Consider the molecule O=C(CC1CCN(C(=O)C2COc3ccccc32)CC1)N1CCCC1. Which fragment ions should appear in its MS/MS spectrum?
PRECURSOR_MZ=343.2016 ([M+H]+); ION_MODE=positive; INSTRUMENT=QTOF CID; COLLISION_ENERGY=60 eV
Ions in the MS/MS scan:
72.081 <5> 82.065 <28> 83.049 <4> 91.054 <100> 98.060 <5> 119.050 <23> 126.092 <12> 136.088 <9> 164.119 <3> 180.138 <3>
